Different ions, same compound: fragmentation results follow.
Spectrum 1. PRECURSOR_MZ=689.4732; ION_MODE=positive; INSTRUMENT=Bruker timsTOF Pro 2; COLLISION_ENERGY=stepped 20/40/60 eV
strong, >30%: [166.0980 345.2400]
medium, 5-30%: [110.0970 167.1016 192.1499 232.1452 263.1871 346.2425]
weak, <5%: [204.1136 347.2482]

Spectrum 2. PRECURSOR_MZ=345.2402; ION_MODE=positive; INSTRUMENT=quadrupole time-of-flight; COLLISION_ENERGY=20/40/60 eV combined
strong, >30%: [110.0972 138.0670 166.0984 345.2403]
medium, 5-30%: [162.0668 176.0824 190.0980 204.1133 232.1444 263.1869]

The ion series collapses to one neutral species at 344.2330 from 689.4732 as [2M+H]+; 344.2329 from 345.2402 as [M+H]+.
{"formula": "C18H28N6O", "fragments": "from the [2M+H]+ precursor, 345.2400 C18H29N6O+; 263.1871 C14H23N4O+; 232.1452 C13H18N3O+; 166.0980 C8H12N3O+; 110.0970 C7H12N+", "smiles": "O(CC)c1cncc(N(C)CC2CCCN(C)C2c2cncn2C)n1"}
